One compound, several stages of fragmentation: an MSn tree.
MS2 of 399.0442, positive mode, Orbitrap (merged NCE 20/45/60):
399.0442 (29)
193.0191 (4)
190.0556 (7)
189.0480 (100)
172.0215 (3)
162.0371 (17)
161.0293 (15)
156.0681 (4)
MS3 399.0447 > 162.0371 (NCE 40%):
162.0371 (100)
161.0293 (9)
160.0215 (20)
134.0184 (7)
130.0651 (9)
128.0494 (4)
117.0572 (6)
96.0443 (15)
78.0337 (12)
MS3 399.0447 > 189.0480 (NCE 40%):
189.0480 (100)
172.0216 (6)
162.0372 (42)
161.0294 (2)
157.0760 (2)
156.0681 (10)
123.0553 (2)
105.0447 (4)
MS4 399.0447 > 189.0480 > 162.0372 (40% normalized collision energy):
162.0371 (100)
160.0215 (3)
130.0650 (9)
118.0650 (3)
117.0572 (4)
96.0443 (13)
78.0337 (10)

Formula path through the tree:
C17H14F3N2O2S2+ -(C8H6F3NO2S)-> C9H8NS+
C17H14F3N2O2S2+ -(C7H5F3O2S)-> C10H9N2S+ -(CHN)-> C9H8NS+
Adduct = [M+H]+
Formula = C17H13F3N2O2S2
Smiles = O=S(=O)(NCc1ccnc(-c2ccsc2)c1)c1ccccc1C(F)(F)F
